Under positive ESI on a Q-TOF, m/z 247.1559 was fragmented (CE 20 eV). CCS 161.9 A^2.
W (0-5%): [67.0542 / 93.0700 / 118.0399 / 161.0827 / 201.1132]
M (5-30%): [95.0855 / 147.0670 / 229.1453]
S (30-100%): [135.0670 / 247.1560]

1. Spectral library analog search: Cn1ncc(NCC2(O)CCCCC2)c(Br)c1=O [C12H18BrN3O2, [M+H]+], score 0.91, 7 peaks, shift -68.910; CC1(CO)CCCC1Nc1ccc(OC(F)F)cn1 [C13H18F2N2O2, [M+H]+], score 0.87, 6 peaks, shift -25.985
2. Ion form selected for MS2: [M+H]+
3. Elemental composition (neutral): C13H18N4O
4. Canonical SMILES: N#Cc1ccc(NC(CO)CC2CCC2)nc1N
